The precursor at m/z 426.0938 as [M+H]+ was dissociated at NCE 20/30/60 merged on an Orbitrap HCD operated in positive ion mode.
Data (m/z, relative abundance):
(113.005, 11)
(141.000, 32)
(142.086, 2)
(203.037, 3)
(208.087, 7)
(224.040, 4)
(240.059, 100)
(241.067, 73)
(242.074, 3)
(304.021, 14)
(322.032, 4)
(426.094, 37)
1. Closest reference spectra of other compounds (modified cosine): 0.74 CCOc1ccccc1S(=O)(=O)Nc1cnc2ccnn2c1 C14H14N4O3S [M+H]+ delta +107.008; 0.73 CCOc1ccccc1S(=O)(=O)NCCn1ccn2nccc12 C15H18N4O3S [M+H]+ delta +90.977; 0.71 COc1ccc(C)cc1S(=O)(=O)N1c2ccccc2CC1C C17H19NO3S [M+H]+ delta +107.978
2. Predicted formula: C21H19N3O3S2
3. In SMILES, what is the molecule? CCOc1ccccc1S(=O)(=O)Nc1cccc(-c2nc3cccnc3s2)c1C
